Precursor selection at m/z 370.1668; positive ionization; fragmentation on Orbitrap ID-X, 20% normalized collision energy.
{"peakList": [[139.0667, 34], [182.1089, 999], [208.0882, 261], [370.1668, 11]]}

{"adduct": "[M+H]+", "candidate_formulas": "C11H24FN7O4S (+0.2 ppm), C19H20FN5O2 (-1.6 ppm), C12H25F5N3O2P (-2.5 ppm), C21H24ClN3O (-3.4 ppm), C16H21F2N5O3 (-4.7 ppm); 31 CHNOPSFCl formulas within 5 ppm", "formula": "C19H20FN5O2", "smiles": "O=C1NCCc2ccc(NC(=O)N3CCN(c4ncccc4F)CC3)cc21"}
